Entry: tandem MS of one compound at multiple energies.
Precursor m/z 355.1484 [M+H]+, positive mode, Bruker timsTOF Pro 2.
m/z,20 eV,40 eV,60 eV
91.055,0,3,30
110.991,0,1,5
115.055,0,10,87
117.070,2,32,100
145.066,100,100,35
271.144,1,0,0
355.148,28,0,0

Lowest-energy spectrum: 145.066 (C10H9O+) on top. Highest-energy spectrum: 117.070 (C9H9+) on top.
Can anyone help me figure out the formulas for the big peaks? 145.066 C10H9O+, 117.070 C9H9+, 115.055 C9H7+, 91.055 C7H7+
State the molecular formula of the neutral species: C20H22N2O2S
Inferred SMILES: c1ccc(C(=O)N2CCCN(C(=O)c3cccs3)CC2)c2c1CCC2
